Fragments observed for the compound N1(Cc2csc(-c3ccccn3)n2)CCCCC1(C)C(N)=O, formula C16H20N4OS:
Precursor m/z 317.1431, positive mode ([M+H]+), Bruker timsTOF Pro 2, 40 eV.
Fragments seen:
<pre>
175.0333;100
272.1221;9
105.0454;7
70.9959;2
</pre>
CCS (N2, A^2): 173.8
